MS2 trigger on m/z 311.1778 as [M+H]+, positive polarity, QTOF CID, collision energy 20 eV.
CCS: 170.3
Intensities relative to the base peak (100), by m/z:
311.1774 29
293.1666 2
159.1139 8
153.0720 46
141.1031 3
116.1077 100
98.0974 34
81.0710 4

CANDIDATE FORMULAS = C14H20F2N6 (-4.0 ppm), C16H23FN2O3 (+4.0 ppm), C9H26N8S2 (-5.4 ppm), C13H27FN2O3S (-6.8 ppm), C13H25ClF2N4 (-9.9 ppm); 28 CHNOPSFCl formulas within 10 ppm
FORMULA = C16H23FN2O3
FRAGMENTS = 159.1139 C7H15N2O2+; 153.0720 C9H10FO+; 116.1077 C6H14NO+; 98.0974 C6H12N+; 81.0710 C6H9+
SMILES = COc1cccc(F)c1C(C)NC(=O)NC1CCCCC1O
